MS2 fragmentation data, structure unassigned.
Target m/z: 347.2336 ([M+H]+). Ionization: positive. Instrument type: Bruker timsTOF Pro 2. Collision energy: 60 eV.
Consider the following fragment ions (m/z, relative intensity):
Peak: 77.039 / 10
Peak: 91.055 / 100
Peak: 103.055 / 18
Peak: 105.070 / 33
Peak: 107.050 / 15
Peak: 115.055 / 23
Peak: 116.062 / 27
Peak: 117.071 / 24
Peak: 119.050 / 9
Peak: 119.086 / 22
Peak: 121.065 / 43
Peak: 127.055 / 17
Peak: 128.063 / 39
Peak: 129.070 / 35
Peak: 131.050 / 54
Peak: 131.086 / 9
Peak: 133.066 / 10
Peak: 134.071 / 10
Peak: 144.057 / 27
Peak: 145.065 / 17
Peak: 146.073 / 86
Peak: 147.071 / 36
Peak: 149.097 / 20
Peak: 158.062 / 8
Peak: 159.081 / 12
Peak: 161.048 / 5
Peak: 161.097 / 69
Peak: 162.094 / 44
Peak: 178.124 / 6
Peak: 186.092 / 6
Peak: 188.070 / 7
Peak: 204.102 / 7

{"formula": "C20H30N2O3", "smiles": "C1C(CCNC(=O)N2CCc3cccc(OC)c3CC2)CCOC1C", "name": "6-methoxy-N-[2-(2-methyloxan-4-yl)ethyl]-2,3,4,5-tetrahydro-1H-3-benzazepine-3-carboxamide"}
